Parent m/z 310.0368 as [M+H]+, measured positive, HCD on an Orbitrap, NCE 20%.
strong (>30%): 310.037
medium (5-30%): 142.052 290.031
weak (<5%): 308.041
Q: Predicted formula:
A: C12H6F3N5S
Q: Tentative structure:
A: FC(F)(F)c1nnc2sc(-c3c[nH]c4ccccc34)nn12
